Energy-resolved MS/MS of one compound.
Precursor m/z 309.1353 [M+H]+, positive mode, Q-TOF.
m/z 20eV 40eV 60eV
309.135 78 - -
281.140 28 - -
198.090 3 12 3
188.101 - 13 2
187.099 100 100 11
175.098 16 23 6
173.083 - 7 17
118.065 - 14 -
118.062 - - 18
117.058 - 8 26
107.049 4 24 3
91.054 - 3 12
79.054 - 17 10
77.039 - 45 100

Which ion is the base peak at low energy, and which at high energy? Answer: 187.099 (C10H11N4+) and 77.039 (C6H5+), respectively.
FRAGMENTS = 281.140 C16H17N4O+; 198.090 C13H12NO+; 187.099 C10H11N4+; 175.098 C9H11N4+; 173.083 C9H9N4+; 118.065 C8H8N+; 117.058 C8H7N+; 107.049 C7H7O+
FORMULA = C17H16N4O2
SMILES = Cn1cnnc1-c1ccccc1NC(=O)COc1ccccc1
